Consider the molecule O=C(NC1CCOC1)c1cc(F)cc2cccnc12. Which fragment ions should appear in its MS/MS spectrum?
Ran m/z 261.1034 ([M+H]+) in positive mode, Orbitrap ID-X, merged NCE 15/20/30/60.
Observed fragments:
abundant (> 30 %): 261.104 [C14H14FN2O2+]
less abundant (5–30 %): 71.049 [C4H7O+],146.040 [C9H5FN+],164.051,173.051 [C10H6FN2+],174.035 [C10H5FNO+],192.046
low abundance (≤ 5 %): 41.039 [C3H5+],43.054 [C3H7+],154.040
